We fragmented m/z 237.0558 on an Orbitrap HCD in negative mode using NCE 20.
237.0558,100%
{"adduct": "[M-H]-", "candidate_formulas": "C6H12FN4O3P (-0.1 ppm), C15H10O3 (+0.3 ppm), C7H14N2O5S (+3.1 ppm), C10H11ClN4O (+3.9 ppm); 13 CHNOPSFCl formulas within 5 ppm", "formula": "C15H10O3"}
